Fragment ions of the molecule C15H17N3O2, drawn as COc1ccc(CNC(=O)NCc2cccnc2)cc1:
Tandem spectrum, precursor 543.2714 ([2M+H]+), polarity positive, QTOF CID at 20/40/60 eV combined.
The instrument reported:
272.1405 100 C15H18N3O2+
135.0563 20 C7H7N2O+
121.0635 6 C8H9O+
122.0615 2 C7H8NO+
94.0647 2 C6H8N+
